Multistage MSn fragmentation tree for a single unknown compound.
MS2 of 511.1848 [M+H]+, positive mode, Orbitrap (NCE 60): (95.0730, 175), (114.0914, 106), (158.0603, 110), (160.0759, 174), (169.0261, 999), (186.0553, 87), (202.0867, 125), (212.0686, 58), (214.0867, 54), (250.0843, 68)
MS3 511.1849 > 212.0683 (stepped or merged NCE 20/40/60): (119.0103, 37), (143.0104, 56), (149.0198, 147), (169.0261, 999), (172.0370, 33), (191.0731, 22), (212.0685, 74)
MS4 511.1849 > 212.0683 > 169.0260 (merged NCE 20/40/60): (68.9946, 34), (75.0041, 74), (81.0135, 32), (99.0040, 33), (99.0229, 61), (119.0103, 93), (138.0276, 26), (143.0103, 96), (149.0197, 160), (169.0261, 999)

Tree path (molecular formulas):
C28H26F3N2O4+ -(C17H17NO4)-> C11H9F3N+ -(C2H5N)-> C9H4F3+
1. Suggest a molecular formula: C28H25F3N2O4
2. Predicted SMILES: COc1ccc2nccc(C(=O)CCC3CCN(CC#Cc4cc(F)cc(F)c4F)CC3C(=O)O)c2c1
